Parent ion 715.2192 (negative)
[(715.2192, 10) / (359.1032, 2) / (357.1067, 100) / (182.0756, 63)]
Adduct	[2M-H]-
Neutral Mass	358.1133
Formula	C14H22N4O3S2
Precursor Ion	C28H43N8O6S4-
Fragments	182.0756 C8H12N3S-
Rdbe	6
Smiles	C1CS(=O)(=O)CCC1NC(=O)Nc1nnc(C2CCCCC2)s1
Instrument	Bruker timsTOF Pro 2
Collision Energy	stepped 20/40/60 eV
Ccs	275.4
